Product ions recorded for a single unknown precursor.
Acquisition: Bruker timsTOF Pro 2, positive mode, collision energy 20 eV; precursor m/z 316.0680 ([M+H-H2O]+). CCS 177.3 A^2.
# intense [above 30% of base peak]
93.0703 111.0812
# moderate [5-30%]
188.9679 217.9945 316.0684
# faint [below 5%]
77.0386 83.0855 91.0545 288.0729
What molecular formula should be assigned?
C13H19NO5S2
Calculate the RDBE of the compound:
5
Suggested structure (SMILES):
CC(C)CC(CNC(=O)c1ccc(S(C)(=O)=O)s1)C(=O)O
